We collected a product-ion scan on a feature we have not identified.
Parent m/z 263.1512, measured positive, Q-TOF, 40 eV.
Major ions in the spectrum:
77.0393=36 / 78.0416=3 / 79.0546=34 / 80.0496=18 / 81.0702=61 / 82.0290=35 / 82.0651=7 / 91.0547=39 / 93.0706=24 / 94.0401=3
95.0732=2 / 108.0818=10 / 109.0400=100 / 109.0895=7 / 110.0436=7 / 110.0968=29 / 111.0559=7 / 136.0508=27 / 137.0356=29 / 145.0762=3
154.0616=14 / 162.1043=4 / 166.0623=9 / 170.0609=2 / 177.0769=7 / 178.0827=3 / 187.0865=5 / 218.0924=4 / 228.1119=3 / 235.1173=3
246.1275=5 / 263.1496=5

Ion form [M+H]+; neutral M computed as 263.1512 - 1.0073 = 262.1439.
The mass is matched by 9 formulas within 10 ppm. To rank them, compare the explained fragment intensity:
C13H18N4O2 +3.6 ppm, 96%
C8H19ClN8 +6.9 ppm, 79%
C10H19FN4O3 -0.7 ppm, 56%
Fragment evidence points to C13H18N4O2; deviation +3.6 ppm, 7 rings plus double bonds.
Which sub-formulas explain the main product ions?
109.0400 C5H5N2O+, loss of C8H14N2O
91.0547 C7H7+, loss of C6H12N4O2
82.0290 C4H4NO+, loss of C9H15N3O
81.0702 C6H9+, loss of C7H10N4O2
77.0393 C6H5+, loss of C7H14N4O2
Fragments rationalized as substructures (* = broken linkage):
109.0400 *c1cc(OC)ncn1
ID: O(C)c1cc(C(=O)N2CC(N)C3(CCC3)C2)ncn1  FORMULA: C13H18N4O2
